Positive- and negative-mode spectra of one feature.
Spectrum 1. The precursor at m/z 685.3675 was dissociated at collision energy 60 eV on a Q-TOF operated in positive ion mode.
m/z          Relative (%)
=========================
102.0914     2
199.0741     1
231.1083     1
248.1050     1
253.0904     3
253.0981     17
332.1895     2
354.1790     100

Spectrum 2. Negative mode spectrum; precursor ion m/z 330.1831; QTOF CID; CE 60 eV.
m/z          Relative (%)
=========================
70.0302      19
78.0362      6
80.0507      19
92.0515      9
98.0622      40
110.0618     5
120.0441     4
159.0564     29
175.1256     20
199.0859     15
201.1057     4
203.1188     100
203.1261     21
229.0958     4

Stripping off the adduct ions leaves 331.1891 from 685.3675 as [2M+Na]+, 331.1904 from 330.1831 as [M-H]-.
What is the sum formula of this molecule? C18H25N3O3. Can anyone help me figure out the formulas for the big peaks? from the [2M+Na]+ precursor, 354.1790 C18H25N3NaO3+. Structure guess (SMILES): O=C(Nc1cccc(C(=O)N2CCCCC2)c1)N1CCCC(O)C1.
